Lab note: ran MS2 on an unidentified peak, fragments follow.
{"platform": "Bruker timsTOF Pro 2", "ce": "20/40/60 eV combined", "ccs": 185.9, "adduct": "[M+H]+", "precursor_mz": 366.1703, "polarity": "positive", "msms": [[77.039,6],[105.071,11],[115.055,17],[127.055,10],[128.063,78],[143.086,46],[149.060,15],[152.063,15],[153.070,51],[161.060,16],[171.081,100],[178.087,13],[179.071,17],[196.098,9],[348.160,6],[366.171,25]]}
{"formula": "C22H23NO4", "smiles": "COc1cc(C(=O)O)ccc1CCNC(=O)C1CC12CCc1ccccc12"}
